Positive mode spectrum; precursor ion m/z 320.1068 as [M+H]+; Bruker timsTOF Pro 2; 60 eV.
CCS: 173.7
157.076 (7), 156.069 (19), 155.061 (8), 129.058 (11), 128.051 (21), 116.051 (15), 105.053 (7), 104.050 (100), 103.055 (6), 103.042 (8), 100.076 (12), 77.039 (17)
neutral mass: 319.0991
formula: C15H17N3O3S
fragments: 155.061 C10H7N2+, 100.076 C5H10NO+, 77.039 C6H5+
diagnostic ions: 77.039 = phenyl
smiles: n1cc(S(=O)(=O)N2CCCC2CO)cnc1-c1ccccc1
name: [(2S)-1-[(2-phenylpyrimidin-5-yl)sulfonyl]pyrrolidin-2-yl]methanol
